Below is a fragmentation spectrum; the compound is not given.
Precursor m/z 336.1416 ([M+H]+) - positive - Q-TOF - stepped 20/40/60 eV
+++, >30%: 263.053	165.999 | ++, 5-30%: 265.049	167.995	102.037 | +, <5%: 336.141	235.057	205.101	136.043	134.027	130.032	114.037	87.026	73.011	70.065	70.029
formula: C13H25N3O3S2
smiles: N1(C(=O)C2CCCN2S(=O)(=O)N(CC)CC)CCSCC1
